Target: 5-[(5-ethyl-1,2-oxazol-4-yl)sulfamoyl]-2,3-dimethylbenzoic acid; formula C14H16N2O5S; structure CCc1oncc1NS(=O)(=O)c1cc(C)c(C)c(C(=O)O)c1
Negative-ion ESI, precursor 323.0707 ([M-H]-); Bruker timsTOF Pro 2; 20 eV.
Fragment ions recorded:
strong (>30%): 213.023 169.033
medium (5-30%): 149.061
weak (<5%): 175.018 148.008
Ion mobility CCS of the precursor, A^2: 184.6
